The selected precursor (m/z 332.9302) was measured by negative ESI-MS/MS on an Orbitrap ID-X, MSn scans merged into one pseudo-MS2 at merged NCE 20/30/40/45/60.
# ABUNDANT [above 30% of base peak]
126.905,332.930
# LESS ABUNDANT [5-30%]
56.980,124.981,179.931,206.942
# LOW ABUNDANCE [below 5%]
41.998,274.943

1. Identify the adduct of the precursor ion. [M-H]-
2. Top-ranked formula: C8H7IN4OS
3. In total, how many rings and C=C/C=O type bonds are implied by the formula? 7
4. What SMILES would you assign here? Cn1ncc(I)c1C(=O)Nc1nccs1
